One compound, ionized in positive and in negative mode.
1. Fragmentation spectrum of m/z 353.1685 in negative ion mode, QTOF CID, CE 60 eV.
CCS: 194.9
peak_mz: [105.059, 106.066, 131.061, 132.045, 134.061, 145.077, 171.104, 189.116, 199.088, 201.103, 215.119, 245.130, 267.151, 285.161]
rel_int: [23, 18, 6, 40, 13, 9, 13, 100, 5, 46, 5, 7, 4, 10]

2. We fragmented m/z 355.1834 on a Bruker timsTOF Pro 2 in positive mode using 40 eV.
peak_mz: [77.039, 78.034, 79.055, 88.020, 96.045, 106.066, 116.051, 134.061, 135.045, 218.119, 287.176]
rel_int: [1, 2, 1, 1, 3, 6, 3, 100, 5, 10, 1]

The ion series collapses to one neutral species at 354.1758 from 353.1685 as [M-H]-, 354.1761 from 355.1834 as [M+H]+.
What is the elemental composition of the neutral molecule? C18H24F2N2O3
What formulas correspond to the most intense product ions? from the [M-H]- precursor, 201.103 C12H13N2O-; 189.116 C12H15NO-; 132.045 C8H6NO-; 106.066 C7H8N-; 105.059 C7H7N-
Annotated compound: N-{4-[(3S)-3-(difluoromethoxy)pyrrolidine-1-carbonyl]-2-methylphenyl}-3-methylbutanamide
Proposed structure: Cc1cc(C(=O)N2CCC(OC(F)F)C2)ccc1NC(=O)CC(C)C
